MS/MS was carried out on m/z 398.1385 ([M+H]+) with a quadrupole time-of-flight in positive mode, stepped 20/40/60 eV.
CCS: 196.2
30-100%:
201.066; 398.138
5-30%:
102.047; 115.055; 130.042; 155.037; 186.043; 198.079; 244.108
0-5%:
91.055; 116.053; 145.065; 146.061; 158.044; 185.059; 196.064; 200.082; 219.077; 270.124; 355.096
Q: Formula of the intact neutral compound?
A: C20H20ClN5O2
Q: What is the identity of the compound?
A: 1-(3-chloropyridin-2-yl)-4-[3-(2-methoxyphenyl)-1H-pyrazole-5-carbonyl]piperazine
Q: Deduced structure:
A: COc1ccccc1-c1cc(C(=O)N2CCN(c3ncccc3Cl)CC2)[nH]n1
